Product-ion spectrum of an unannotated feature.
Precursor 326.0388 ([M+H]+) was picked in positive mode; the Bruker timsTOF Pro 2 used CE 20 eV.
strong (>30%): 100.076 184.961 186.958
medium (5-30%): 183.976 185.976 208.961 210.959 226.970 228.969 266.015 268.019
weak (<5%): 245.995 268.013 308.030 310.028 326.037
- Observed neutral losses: H2O (water) to 308.030
- Assigned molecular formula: C14H16BrNO3
- Can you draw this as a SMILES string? c1cc(C(CC(=O)O)NC(=O)CCC=C)ccc1Br
